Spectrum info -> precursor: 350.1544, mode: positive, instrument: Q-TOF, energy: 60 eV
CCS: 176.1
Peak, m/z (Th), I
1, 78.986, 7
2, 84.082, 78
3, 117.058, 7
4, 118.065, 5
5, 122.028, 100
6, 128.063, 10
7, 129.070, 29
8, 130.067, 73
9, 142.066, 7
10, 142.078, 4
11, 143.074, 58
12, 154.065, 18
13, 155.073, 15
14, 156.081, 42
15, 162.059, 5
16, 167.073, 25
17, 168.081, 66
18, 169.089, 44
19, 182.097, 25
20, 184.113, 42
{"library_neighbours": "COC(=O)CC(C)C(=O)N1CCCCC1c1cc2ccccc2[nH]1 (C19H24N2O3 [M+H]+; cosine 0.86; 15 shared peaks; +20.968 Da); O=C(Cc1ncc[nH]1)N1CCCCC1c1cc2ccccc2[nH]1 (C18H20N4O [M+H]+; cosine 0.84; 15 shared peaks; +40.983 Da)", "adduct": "[M+H]+", "candidate_formulas": "C13H22F2N5O2P (-2.3 ppm), C17H23N3O3S (+3.2 ppm), C10H26ClFN5O3P (+7.3 ppm); 58 CHNOPSFCl formulas within 10 ppm", "formula": "C17H23N3O3S", "rdbe": "8", "smiles": "CN(CC(=O)N1CCCCC1c1cc2ccccc2[nH]1)S(C)(=O)=O"}
